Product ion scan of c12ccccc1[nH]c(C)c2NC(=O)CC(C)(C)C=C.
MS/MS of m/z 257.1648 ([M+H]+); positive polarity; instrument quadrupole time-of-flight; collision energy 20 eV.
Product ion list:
83.086 4
85.101 5
111.081 7
130.066 100
145.077 21
147.092 72
173.072 4
257.166 63
